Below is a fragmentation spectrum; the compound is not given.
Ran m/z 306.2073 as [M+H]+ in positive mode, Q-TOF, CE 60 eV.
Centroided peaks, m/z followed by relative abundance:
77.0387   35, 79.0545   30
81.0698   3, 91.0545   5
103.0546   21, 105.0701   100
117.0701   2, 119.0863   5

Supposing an [M+H]+ ion, M works out to 306.2073 - 1.0073 = 305.2000 Da.
Formula: C18H27NO3, +3.0 ppm, RDBE 6 (one of 10 candidates at 10 ppm).
Fragment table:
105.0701 C8H9+, loss of C10H19NO3
103.0546 C8H7+, loss of C10H21NO3
91.0545 C7H7+, loss of C11H21NO3; benzyl/tropylium
79.0545 C6H7+, loss of C12H21NO3
77.0387 C6H5+, loss of C12H23NO3; phenyl
Matched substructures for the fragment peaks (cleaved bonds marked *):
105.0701 *Cc1ccccc1C
103.0546 *Cc1ccccc1C
91.0545 *c1ccccc1C
79.0545 *c1ccccc1*
In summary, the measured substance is c1ccc(CN(C)C(=O)C(C)OCC2CCCCO2)c(C)c1, of composition C18H27NO3.
Stereochemistry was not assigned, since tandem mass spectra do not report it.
